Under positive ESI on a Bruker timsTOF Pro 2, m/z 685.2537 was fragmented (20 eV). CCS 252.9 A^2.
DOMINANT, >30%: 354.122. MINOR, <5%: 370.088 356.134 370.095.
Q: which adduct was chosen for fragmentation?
[2M+Na]+
Molecular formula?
C20H17N3O2
Calculated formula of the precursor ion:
C40H34N6NaO4+
Exercise: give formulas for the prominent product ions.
354.122 C20H17N3NaO2+
How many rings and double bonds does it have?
14
